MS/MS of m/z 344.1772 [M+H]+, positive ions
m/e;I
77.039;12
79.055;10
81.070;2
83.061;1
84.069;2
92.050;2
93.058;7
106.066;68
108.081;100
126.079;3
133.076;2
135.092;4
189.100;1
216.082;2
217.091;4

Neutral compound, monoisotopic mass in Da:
343.1696
What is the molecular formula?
C19H22FN3O2
Precursor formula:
C19H23FN3O2+
Anything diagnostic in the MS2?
77.039 = phenyl
In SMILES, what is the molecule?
Cc1cncc(CN2CCN(C(=O)COc3ccc(F)cc3)CC2)c1
MS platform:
Bruker timsTOF Pro 2
CE:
40 eV
Collision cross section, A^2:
182.6
